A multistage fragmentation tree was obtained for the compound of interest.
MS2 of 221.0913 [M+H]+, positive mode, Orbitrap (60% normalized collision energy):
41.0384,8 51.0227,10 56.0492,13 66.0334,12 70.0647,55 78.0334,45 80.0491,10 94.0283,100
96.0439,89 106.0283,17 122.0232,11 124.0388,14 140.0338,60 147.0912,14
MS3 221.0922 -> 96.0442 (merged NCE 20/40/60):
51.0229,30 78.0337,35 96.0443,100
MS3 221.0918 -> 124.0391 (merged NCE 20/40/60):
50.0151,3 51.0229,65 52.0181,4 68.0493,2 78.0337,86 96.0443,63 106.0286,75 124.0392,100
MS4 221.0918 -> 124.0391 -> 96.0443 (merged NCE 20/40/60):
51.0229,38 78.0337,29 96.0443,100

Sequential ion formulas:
C11H13N2O3+ -(C6H7NO2)-> C5H6NO+
C11H13N2O3+ -(C5H7NO)-> C6H6NO2+ -(CO)-> C5H6NO+
What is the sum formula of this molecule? C11H12N2O3. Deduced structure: OC(=O)c1cccc(C(=O)N2CCCC2)n1.
